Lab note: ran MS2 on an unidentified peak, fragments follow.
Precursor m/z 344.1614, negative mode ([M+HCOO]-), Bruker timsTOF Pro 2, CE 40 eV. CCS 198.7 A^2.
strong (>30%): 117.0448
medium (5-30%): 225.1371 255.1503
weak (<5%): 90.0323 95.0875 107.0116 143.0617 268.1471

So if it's [M+HCOO]-, the molecule itself is 344.1614 - 44.9982 = 299.1632 Da.
formula_candidates=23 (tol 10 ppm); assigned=C17H21N3O2; error=-0.6 ppm; rdbe=9
Fragment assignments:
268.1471 C16H18N3O-, loss of C2H4O3
255.1503 C16H19N2O-, loss of C2H3NO3
143.0617 C9H7N2-, loss of C9H15NO4
117.0448 C7H5N2-, loss of C11H17NO4
95.0875 C7H11-, loss of C11H11N3O4
Suggested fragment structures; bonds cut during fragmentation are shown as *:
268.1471 *CC(C(N)=O)C(*)C1CCN(c2ccc(C#N)cc2)CC1
255.1503 *C1CCOC1C1CCN(c2ccc(C#N)cc2)CC1
117.0448 *N(*)c1ccc(C#N)cc1
Formula C17H21N3O2 - structure N#Cc1ccc(N2CCC(C3OCCC3C(N)=O)CC2)cc1.
